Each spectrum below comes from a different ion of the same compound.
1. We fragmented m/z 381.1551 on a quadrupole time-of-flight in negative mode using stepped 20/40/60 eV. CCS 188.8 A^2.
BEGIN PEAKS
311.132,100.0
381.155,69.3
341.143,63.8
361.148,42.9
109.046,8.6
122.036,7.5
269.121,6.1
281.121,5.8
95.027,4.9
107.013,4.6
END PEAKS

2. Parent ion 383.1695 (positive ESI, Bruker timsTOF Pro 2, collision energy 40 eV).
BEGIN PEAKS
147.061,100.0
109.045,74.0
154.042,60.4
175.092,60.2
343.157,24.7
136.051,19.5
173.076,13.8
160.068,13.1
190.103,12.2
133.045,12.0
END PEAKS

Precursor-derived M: 382.1624 from 381.1551 as [M-H]-, 382.1622 from 383.1695 as [M+H]+.
{"formula": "C18H21F3N4O2", "fragments": "from the [M-H]- precursor, 361.148 C18H19F2N4O2-; 341.143 C18H18FN4O2-; 311.132 C17H16FN4O-; 122.036 C5H4N3O-; 109.046 C7H6F-", "smiles": "Cn1ncc(NC(=O)N2CCC(CO)(Cc3ccc(F)cc3)C2)c1C(F)F"}
